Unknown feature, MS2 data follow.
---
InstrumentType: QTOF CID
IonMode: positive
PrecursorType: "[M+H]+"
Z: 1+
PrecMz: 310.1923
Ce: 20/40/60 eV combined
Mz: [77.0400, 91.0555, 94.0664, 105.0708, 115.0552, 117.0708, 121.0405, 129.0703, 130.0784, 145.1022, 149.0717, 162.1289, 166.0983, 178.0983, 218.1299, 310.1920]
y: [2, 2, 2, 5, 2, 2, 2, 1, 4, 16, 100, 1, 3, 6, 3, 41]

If [M+H]+ is correct, the neutral compound is 310.1923 - 1.0073 = 309.1850 Da.
The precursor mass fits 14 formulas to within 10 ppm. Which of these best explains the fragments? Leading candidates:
C16H24FN3O2 -0.7 ppm, 100%
C11H25ClFN7 +2.0 ppm, 78%
C19H23N3O +2.9 ppm, 99%
C16H27N3OS -8.0 ppm, 99%
Result: C19H23N3O (+2.9 ppm, RDBE 10). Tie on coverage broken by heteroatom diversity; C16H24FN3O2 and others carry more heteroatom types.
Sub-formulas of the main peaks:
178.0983 C9H12N3O+, loss of C10H12
149.0717 C8H9N2O+, loss of C11H15N
145.1022 C11H13+, loss of C8H11N3O
130.0784 C10H10+, loss of C9H14N3O
105.0708 C8H9+, loss of C11H15N3O
Observed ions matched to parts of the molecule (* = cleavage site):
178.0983 *CN(*)C(=O)c1[nH]nc2c1CCCC2
149.0717 *C(=O)c1[nH]nc2c1CCCC2
145.1022 *CCCC(*)c1ccccc1C
130.0784 *CCC(*)c1ccccc1C
With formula C19H23N3O, the structure that explains the spectrum is Cc1ccccc1C1CCCN1C(=O)c1[nH]nc2c1CCCC2.
